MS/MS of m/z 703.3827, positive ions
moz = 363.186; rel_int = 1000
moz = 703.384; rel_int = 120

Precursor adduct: [2M+Na]+. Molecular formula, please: C18H26F2N2O2. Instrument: Bruker timsTOF Pro 2. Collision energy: 20 eV. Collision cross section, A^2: 263.2.
